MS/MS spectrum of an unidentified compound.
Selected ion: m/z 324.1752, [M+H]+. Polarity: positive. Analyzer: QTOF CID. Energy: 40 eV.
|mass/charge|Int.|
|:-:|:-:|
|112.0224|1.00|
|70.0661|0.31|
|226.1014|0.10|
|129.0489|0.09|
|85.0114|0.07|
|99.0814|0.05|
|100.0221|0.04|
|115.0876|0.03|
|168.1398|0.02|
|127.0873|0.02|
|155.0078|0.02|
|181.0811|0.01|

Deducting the [M+H]+ adduct from the precursor gives 324.1752 - 1.0073 = 323.1679 Da.
10 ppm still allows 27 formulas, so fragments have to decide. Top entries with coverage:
C16H25N3O2S +3.6 ppm, 99%
C11H23F2N7S -7.6 ppm, 93%
C9H22FN9OS +8.4 ppm, 98%
The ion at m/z 168.1398 discriminates the candidates: C16H25N3O2S gives C10H18NO+, while C9H22FN9OS offers no subformula.
Since C16H25N3O2S explains more fragment intensity than any rival, it was chosen (+3.6 ppm, RDBE 6).
Explaining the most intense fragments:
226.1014 C10H16N3OS+, loss of C6H10O
129.0489 C5H9N2S+, loss of C11H17NO2
112.0224 C5H6NS+, loss of C11H20N2O2
99.0814 C6H11O+, loss of C10H15N3OS
70.0661 C4H8N+, loss of C12H18N2O2S; pyrrolinium (proline/pyrrolidine immonium)
Substructure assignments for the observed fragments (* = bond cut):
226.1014 *N1CCCC1C(=O)NCc1scnc1C
129.0489 *NCc1scnc1C
112.0224 *Cc1scnc1C
99.0814 *C(=O)CC(C)(C)C
Candidate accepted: Cc1ncsc1CNC(=O)C1CCCN1C(=O)CC(C)(C)C, C16H25N3O2S.
The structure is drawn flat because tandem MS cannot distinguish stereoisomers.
